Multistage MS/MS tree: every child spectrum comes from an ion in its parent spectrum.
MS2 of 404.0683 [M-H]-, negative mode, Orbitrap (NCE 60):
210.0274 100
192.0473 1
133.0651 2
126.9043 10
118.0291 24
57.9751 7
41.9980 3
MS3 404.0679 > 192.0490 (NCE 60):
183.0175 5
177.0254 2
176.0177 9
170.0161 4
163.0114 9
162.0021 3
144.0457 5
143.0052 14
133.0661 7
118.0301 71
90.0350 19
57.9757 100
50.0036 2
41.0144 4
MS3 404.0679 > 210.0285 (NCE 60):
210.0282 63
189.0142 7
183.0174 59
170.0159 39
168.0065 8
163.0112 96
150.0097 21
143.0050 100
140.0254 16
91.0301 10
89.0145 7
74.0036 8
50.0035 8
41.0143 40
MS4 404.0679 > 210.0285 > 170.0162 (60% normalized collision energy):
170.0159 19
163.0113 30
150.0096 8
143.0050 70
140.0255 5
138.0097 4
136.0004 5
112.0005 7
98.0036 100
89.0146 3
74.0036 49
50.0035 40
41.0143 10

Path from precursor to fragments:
C19H13F3N3O2S- -(C9H3F3N2O)-> C10H10NOS-
Q: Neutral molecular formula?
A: C19H14F3N3O2S
Q: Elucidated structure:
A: CC1(C)C(=O)N(c2ccc(C#N)c(C(F)(F)F)c2)C(=S)N1c1ccc(O)cc1
